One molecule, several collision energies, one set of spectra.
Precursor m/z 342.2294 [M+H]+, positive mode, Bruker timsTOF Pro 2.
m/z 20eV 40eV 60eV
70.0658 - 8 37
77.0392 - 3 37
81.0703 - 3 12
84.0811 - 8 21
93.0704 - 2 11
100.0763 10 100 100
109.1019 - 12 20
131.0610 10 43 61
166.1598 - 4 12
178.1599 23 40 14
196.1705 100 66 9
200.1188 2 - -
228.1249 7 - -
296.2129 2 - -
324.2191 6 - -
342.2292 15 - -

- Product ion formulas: 196.1705 C12H22NO+; 178.1599 C12H20N+; 166.1598 C11H20N+; 109.1019 C8H13+; 93.0704 C7H9+; 84.0811 C5H10N+; 81.0703 C6H9+; 77.0392 C6H5+
- Best-fit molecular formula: C19H27N5O
- SMILES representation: CC1(O)CCCCC1C1CCCN1Cc1nnnn1-c1ccccc1
